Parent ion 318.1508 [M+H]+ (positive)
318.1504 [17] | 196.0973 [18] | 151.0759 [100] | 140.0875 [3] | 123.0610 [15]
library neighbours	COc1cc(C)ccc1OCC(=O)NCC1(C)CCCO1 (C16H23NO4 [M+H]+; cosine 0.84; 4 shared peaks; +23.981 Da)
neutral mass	317.1427
candidate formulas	C18H20FNO3 (+2.5 ppm), C8H18F3N7O3 (+3.8 ppm), C12H21FN5O2P (+5.8 ppm); 37 CHNOPSFCl formulas within 10 ppm
formula	C18H20FNO3
precursor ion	C18H21FNO3+
fragments	196.0973 C10H14NO3+, 123.0610 C8H8F+
smiles	COc1ccc(CC(=O)NC(C)c2cccc(F)c2)c(OC)c1
name	2-(2,4-dimethoxyphenyl)-N-[1-(3-fluorophenyl)ethyl]acetamide
instrument	Bruker timsTOF Pro 2
collision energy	20 eV
ccs	177.6
